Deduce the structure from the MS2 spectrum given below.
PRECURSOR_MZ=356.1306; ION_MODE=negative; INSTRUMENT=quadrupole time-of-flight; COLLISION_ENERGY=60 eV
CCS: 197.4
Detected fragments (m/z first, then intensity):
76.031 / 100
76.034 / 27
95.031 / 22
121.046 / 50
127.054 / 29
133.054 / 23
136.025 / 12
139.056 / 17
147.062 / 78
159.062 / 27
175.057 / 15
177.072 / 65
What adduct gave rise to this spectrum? [M-H]-
Give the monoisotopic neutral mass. 357.1376
Parent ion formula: C20H19FNO4-
What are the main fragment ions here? 177.072 C11H10FO-; 159.062 C11H8F-; 147.062 C10H8F-; 139.056 C11H7-; 127.054 C10H7-; 121.046 C8H6F-; 95.031 C6H4F-; 76.031 C6H4-
The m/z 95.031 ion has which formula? C6H4F-
What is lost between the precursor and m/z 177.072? C9H9NO3
State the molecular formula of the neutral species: C20H20FNO4
double_bond_equivalents: 11
Substructures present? carboxylic acid, amide, benzene ring, aryl fluoride
Structure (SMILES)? O=C(O)c1ccc(C(=O)NCC2(c3ccc(F)cc3)CCOCC2)cc1
